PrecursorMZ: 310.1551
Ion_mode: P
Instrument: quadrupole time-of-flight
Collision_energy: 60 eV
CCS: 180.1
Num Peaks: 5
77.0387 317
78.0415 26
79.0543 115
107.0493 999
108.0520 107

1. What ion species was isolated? [M+H]+
2. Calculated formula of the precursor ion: C18H20N3O2+
3. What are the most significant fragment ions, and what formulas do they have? 107.0493 C7H7O+, 79.0543 C6H7+, 77.0387 C6H5+
4. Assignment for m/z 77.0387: C6H5+
5. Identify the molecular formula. C18H19N3O2
6. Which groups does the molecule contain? phenol, tertiary amine, benzene ring
7. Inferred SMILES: Cc1ccc(-c2noc(CN(C)Cc3cccc(O)c3)n2)cc1
